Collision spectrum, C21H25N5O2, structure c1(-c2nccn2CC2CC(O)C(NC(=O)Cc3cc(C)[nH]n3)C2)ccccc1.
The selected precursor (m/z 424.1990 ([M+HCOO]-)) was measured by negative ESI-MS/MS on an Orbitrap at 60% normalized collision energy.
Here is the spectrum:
strong (>30%): 95.0607 143.0604
medium (5-30%): 41.9979 [CNO-] 44.9976 121.0398
weak (<5%): 81.0451 111.0556 139.0503
